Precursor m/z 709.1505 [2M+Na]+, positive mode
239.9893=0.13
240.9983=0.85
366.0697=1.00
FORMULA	C14H15F2N3O3S
INSTRUMENT	Bruker timsTOF Pro 2
COLLISION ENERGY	40 eV
CCS	246.3
